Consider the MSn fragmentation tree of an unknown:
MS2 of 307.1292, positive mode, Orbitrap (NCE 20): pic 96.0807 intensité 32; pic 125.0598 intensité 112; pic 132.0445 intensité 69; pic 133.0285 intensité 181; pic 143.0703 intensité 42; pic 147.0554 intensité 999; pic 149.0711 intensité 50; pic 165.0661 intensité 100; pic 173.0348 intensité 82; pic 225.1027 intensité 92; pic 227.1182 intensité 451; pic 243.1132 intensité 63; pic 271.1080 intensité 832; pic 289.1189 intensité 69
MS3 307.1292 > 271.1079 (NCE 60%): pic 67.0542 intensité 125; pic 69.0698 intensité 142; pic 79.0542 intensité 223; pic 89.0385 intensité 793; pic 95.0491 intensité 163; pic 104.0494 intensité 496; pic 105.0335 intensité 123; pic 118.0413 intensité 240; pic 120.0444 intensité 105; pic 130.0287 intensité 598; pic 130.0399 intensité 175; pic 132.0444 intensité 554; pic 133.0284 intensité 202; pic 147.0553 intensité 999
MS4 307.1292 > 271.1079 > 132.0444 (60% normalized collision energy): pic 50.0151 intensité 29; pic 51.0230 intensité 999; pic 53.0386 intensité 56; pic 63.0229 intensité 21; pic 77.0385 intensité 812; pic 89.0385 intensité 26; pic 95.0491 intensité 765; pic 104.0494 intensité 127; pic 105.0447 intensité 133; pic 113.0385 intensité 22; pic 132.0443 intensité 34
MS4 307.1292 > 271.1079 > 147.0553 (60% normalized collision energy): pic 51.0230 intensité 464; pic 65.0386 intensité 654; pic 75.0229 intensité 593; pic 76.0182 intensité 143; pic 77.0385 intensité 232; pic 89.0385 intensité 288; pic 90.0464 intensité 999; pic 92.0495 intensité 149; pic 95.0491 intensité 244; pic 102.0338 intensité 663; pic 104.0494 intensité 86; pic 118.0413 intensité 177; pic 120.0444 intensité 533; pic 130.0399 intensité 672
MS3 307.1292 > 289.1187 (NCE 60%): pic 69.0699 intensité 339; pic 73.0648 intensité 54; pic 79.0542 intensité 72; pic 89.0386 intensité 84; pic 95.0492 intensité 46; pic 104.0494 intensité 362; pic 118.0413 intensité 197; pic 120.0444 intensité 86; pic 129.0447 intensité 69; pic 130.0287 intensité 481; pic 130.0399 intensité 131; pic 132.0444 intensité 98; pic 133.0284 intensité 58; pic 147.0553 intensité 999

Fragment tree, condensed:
C15H19N2O5+ -(H4O2)-> C15H15N2O3+ -(C7H9NO2)-> C8H6NO+
C15H19N2O5+ -(H4O2)-> C15H15N2O3+ -(C7H8O2)-> C8H7N2O+
C15H19N2O5+ -(H2O)-> C15H17N2O4+
Q: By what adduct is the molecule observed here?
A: [M+H]+
Q: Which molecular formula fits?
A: C15H18N2O5
Q: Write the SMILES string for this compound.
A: O=C(O)CCCCCC(=O)NN=Cc1ccccc1C(=O)O
Q: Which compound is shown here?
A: IDE1
